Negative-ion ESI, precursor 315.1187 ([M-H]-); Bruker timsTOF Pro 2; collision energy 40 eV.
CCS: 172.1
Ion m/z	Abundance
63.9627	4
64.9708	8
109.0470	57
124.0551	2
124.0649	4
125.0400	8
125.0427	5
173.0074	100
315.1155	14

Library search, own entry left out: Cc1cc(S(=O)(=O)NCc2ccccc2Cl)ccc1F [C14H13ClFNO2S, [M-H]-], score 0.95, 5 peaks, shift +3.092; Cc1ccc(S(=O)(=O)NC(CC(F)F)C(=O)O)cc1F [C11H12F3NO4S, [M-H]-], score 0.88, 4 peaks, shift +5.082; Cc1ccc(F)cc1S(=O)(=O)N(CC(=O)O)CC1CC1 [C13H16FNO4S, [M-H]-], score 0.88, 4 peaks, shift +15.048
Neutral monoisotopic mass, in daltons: 316.1257
Candidate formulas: C14H21FN2O3S (+0.9 ppm), C14H19ClF2N4 (-2.1 ppm), C10H20N8S2 (+2.3 ppm), C13H20N2O7 (-3.4 ppm), C11H25FN2O3S2 (-9.8 ppm); 53 CHNOPSFCl formulas within 10 ppm
Candidate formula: C14H21FN2O3S
Structure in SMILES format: Cc1ccc(F)cc1S(=O)(=O)NCC(C)N1CCOCC1
